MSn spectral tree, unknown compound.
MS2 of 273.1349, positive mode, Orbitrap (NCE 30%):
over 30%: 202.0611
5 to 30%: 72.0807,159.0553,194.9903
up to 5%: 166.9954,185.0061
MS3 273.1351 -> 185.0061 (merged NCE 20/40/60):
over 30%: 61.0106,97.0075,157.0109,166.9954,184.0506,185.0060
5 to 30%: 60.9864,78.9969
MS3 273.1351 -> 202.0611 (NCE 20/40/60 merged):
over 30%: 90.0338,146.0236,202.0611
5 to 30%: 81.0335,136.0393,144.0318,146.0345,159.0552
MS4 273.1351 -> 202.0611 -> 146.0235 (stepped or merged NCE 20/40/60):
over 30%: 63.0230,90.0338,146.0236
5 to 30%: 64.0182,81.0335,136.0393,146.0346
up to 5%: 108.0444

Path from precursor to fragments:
C14H17N4O2+ -(C4H9N)-> C10H8N3O2+ -(C2H4N2)-> C8H4NO2+
ADDUCT: [M+H]+
FORMULA: C14H16N4O2
SMILES: n1nc(C)oc1-c1ccc(NC(=O)N2CCCC2)cc1
